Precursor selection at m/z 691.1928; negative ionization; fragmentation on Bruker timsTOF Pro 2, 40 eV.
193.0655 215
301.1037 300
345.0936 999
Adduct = [2M-H]-
Neutral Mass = 346.0999
Formula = C14H19FN2O5S
Fragments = 193.0655 C6H13N2O3S-
Smiles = OC(=O)c1cc(F)c(C)c(S(=O)(=O)NCC2CN(C)CCO2)c1
